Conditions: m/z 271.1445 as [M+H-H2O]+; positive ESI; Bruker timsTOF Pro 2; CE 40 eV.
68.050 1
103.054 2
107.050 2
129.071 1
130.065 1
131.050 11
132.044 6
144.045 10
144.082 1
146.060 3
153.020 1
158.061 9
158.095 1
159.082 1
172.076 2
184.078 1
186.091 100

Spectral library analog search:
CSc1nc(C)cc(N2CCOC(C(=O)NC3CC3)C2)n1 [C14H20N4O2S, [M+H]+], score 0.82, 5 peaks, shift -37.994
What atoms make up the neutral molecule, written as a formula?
C16H20N2O3
Annotated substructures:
amide; phenol; benzene ring; pyrrolidine
What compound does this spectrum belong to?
N-cyclopropyl-1-[2-(2-hydroxyphenyl)acetyl]pyrrolidine-2-carboxamide
SMILES:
O=C(NC1CC1)C1CCCN1C(=O)Cc1ccccc1O
